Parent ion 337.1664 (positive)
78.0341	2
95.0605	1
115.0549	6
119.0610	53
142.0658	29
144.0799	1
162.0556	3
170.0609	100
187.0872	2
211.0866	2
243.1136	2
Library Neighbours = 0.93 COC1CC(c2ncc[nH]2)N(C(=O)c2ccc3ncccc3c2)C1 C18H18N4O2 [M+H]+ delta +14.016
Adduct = [M+H]+
Formula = C19H20N4O2
Precursor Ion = C19H21N4O2+
Smiles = O=C(c1ccc2nccc(C)c2c1)N1CC(OC)CC1c1ncc[nH]1
Instrument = Bruker timsTOF Pro 2
Collision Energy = 40 eV
Ccs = 184.6
